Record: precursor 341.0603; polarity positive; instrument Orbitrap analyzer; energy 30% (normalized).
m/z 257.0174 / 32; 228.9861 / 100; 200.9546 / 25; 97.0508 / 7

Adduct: [M+H]+
Formula: C13H17BrN4O2
Fragments: 257.0174 C11H14BrO2+, 228.9861 C9H10BrO2+, 97.0508 C3H5N4+
Groups: benzene ring; aryl bromide
Name: N-(3-bromo-4,5-diethoxybenzyl)-1H-1,2,4-triazol-3-amine
Smiles: CCOc1cc(CNc2ncn[nH]2)cc(Br)c1OCC
